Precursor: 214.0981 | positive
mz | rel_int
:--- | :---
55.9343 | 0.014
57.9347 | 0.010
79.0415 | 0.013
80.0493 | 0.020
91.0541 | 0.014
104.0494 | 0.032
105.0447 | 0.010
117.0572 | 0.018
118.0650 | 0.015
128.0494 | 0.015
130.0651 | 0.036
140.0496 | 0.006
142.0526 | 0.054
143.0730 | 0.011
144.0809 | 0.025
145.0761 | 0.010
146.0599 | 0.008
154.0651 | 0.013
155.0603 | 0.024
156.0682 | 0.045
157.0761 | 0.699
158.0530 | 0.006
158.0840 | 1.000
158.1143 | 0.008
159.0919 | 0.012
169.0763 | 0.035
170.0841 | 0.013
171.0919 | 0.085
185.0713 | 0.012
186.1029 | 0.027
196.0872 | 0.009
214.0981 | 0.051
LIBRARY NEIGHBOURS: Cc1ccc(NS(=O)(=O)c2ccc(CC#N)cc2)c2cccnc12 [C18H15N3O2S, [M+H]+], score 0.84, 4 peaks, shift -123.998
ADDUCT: [M+H]+
FORMULA: C12H11N3O
FRAGMENTS: 171.0919 C11H11N2+, 169.0763 C11H9N2+, 158.0840 C10H10N2+, 157.0761 C10H9N2+, 156.0682 C10H8N2+, 142.0526 C9H6N2+, 104.0494 C7H6N+
NEUTRAL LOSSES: CHNO (isocyanic acid) to 171.0919, CH3NO (formamide (or NH3 + CO)) to 169.0763
CLASS: Pyrrolopyridines
SMILES: O=C1NCCc2[nH]c(-c3ccncc3)cc21
INSTRUMENT: Orbitrap ID-X
COLLISION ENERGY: 60% (normalized)
